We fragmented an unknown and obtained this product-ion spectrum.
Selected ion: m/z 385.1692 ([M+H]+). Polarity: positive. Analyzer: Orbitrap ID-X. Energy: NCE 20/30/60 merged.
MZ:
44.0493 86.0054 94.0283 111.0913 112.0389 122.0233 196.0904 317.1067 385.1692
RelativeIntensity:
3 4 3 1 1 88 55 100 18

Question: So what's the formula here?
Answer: C20H24N4O2S
Question: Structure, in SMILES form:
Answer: O=C(c1ccc(OC2CCCC2)nc1)N1CC2CN(c3nccs3)CC2C1
